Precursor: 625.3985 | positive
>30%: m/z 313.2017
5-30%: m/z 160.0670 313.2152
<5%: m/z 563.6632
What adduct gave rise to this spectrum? [2M+H]+
Molecule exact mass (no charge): 312.1950
Deduce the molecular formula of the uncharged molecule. C18H24N4O
Major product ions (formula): 313.2017 C18H25N4O+
Instrument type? Bruker timsTOF Pro 2
Which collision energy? 40 eV
CCS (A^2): 252.2
